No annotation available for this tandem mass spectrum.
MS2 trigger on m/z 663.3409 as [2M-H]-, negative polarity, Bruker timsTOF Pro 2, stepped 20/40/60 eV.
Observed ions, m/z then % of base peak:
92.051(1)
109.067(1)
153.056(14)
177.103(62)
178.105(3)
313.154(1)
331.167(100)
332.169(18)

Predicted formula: C18H24N2O4. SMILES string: CC(C)NC(=O)c1ccc(NC(=O)CC2(C(=O)O)CCCC2)cc1.
